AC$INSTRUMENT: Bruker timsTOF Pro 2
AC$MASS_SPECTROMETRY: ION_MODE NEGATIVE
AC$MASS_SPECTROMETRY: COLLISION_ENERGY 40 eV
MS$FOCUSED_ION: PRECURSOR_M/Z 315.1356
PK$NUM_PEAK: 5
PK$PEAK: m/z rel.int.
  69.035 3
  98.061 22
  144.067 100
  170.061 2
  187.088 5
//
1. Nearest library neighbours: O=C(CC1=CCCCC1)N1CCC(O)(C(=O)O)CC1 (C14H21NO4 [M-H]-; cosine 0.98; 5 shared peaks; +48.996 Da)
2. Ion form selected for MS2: [M-H]-
3. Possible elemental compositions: C17H20N2O4 (+1.8 ppm), C13H26ClFO5 (-7.6 ppm), C15H19F3N2O2 (+9.5 ppm), C12H18F2N6O2 (-9.7 ppm); 46 CHNOPSFCl formulas within 10 ppm
4. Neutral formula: C17H20N2O4
5. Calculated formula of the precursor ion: C17H19N2O4-
6. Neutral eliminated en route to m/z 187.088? C6H8O3
7. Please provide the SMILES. n1(CC(=O)N2CCC(O)(C(=O)O)CC2)c(C)cc2ccccc21
